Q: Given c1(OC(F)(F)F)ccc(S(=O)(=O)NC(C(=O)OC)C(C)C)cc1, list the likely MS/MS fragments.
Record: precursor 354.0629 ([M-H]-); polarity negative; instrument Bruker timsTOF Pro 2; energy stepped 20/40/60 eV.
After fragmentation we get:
<84.9914, 66>, <161.0220, 35>, <224.9842, 71>, <250.9870, 4>, <278.9825, 6>, <294.0429, 56>, <322.0372, 6>, <354.0631, 100>
